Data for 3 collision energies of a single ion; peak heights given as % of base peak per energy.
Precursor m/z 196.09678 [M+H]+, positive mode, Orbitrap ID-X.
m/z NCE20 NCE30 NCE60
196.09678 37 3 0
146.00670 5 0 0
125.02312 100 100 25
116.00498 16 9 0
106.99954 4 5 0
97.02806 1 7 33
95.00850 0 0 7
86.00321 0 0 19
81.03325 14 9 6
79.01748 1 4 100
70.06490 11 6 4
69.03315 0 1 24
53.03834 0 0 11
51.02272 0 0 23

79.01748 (C5H3O+) becomes the base peak at high energy, while 125.02312 (C6H5O3+) holds that role at low energy.
formula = C10H13NO3
smiles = O=C(O)c1ccc(CN2CCCC2)o1
